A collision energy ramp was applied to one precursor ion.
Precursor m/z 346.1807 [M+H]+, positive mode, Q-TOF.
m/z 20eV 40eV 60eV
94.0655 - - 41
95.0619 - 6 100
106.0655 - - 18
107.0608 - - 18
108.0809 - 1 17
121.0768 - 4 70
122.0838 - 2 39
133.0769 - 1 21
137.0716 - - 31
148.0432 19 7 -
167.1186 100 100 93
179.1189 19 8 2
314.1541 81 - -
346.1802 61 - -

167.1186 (C9H15N2O+) dominates at low energy and 95.0619 (C5H7N2+) at high energy.
1. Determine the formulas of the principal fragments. 314.1541 C14H24N3O3S+; 179.1189 C10H15N2O+; 167.1186 C9H15N2O+; 148.0432 C5H10NO2S+; 137.0716 C7H9N2O+; 133.0769 C8H9N2+; 122.0838 C7H10N2+; 121.0768 C7H9N2+
2. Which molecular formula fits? C15H27N3O4S
3. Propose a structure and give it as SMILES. COC(C)(C)CS(=O)(=O)NCC1CCCOC1c1ccnn1C
